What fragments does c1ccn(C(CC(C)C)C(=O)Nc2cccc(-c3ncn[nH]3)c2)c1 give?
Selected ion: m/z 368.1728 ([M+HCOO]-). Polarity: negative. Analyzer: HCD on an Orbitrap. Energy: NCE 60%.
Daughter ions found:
strong (30-100%): 66.034 [C4H4N-], 159.067 [C8H7N4-], 185.046 [C9H5N4O-]
medium (5-30%): 142.040 [C8H4N3-], 322.166 [C18H20N5O-]
weak (0-5%): 158.059 [C8H6N4-]
